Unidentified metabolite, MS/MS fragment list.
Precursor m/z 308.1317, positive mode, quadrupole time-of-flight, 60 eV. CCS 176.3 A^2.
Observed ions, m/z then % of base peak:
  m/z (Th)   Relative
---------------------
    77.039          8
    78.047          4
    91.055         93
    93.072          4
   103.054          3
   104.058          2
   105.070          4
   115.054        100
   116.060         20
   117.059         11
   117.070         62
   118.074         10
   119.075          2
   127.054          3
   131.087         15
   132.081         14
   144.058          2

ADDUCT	[M+H]+
NEUTRAL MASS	307.1242
FRAGMENTS	117.070 C9H9+; 115.054 C9H7+; 91.055 C7H7+
DIAGNOSTIC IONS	91.055 = benzyl/tropylium, 77.039 = phenyl
FORMULA	C16H21NO3S
SMILES	O=C(CS(=O)(=O)C1CCCC1)NC1CC1c1ccccc1
